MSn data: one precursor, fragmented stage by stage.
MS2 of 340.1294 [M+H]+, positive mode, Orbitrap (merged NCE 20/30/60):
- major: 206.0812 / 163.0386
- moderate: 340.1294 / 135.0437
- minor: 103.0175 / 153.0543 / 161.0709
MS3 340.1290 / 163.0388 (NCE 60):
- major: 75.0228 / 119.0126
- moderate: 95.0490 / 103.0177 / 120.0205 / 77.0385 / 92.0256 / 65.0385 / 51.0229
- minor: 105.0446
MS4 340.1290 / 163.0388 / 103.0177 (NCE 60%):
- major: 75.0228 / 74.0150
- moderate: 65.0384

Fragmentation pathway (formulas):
C18H18N3O4+, minus C9H11N3O gives C9H7O3+, minus C2H4O2 gives C7H3O+
Formula	C18H17N3O4
Smiles	COC(=O)c1ccc(C(=O)NCCn2cc(-c3ccco3)cn2)cc1
